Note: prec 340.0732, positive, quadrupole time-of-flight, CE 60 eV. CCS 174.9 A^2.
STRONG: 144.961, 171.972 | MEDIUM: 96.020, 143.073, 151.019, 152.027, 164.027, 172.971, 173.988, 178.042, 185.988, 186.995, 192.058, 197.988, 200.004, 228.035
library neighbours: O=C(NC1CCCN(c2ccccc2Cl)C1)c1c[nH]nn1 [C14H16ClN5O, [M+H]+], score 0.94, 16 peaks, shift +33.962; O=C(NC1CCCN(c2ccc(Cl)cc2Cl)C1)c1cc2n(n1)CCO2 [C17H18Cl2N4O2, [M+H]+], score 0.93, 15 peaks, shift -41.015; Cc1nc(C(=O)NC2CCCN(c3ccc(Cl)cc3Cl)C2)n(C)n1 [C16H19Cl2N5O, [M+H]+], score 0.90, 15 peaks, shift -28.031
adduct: [M+H]+
candidate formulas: C14H15Cl2N5O (+1.6 ppm), C13H9N9OS (+2.5 ppm), C13H6FN9O2 (+9.1 ppm); 96 CHNOPSFCl formulas within 10 ppm
formula: C14H15Cl2N5O
groups: amide, aniline nitrogen, benzene ring, piperidine, aryl chloride
smiles: O=C(NC1CCCN(c2ccc(Cl)cc2Cl)C1)c1nc[nH]n1
